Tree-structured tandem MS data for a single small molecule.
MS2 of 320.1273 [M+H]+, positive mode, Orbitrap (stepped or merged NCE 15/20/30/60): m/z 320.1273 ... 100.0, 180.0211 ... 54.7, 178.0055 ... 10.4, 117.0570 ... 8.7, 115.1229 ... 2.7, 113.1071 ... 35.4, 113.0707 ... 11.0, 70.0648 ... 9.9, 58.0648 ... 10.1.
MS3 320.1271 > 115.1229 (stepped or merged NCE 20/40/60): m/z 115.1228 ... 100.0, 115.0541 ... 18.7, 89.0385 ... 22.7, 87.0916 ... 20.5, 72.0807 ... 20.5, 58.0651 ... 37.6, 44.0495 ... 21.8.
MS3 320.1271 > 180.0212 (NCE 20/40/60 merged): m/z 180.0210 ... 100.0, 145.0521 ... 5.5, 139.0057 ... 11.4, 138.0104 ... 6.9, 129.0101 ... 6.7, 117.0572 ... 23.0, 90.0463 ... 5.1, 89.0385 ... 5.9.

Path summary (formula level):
C15H19ClN5O+ -(C9H4ClN3O)-> C6H15N2+
FORMULA: C15H18ClN5O
SMILES: CN1CCCN(C(=O)c2cn(-c3cccc(Cl)c3)nn2)CC1
NAME: 1-[1-(3-chlorophenyl)-1H-1,2,3-triazole-4-carbonyl]-4-methyl-1,4-diazepane
